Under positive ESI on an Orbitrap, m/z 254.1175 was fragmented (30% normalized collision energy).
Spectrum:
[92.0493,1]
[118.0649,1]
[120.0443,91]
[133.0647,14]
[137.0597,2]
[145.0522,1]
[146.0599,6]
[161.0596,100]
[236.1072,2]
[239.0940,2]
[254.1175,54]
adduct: [M+H]+
formula: C16H15NO2
rdbe: 10
groups: ketone; methoxy; aniline nitrogen; benzene ring
smiles: COc1ccc(C=CC(=O)c2ccc(N)cc2)cc1
name: (2E)-1-(4-aminophenyl)-3-(4-methoxyphenyl)prop-2-en-1-one
